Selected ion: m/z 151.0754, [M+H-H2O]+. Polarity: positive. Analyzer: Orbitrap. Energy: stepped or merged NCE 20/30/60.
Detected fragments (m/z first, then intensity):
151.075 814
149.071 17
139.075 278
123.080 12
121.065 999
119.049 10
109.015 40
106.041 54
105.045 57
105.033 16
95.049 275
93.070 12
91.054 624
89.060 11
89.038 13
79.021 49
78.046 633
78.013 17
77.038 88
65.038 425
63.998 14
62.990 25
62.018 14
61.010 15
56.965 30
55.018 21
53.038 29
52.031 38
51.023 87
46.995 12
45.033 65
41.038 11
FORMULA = C9H12O3
NAME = 2,4-Dimethoxybenzyl alcohol
SMILES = COc1ccc(CO)c(OC)c1
